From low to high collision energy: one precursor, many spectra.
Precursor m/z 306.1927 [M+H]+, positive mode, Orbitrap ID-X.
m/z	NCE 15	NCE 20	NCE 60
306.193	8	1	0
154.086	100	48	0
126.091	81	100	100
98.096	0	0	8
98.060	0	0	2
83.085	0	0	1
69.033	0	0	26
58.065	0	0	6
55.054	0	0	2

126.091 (C7H12NO+) becomes the base peak at high energy, while 154.086 (C8H12NO2+) holds that role at low energy.
fragments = 154.086 C8H12NO2+; 126.091 C7H12NO+; 69.033 C4H5O+
formula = C15H23N5O2
smiles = CCC(C(=O)N1CC(n2nc(C)nc2C)C1)N1CCCC1=O
